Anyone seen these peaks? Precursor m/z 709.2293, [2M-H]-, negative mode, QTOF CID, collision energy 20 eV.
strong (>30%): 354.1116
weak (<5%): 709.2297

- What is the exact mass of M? 355.1187
- Elemental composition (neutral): C17H22ClNO5
- Peak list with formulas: 354.1116 C17H21ClNO5-
